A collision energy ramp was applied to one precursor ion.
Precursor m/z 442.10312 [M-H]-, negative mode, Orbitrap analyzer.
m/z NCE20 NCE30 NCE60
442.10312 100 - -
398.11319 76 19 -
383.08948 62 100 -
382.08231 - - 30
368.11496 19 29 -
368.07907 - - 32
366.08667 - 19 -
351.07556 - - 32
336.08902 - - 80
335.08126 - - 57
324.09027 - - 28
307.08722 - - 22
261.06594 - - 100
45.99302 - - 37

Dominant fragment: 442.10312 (C24H16N3O6-) at low energy, 261.06594 (C16H9N2O2-) at high energy.
Elemental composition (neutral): C24H17N3O6
Identified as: QNZ46
Identify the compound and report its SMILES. COc1ccc2nc(C=Cc3cccc([N+](=O)[O-])c3)n(-c3ccc(C(=O)O)cc3)c(=O)c2c1
